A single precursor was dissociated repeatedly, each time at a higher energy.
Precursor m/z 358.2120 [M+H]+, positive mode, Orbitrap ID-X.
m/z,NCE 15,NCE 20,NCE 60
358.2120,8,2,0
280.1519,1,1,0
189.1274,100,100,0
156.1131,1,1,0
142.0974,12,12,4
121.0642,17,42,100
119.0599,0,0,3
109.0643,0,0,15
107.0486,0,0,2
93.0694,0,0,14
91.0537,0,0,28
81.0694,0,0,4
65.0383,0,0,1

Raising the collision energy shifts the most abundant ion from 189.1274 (C13H17O+) to 121.0642 (C8H9O+).
1. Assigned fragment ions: 189.1274 C13H17O+, 142.0974 C6H12N3O+, 121.0642 C8H9O+, 109.0643 C7H9O+, 93.0694 C7H9+, 91.0537 C7H7+
2. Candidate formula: C20H27N3O3
3. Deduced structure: COc1ccccc1C1(C(=O)N2CCN3C(=O)NCC3C2)CCCCC1
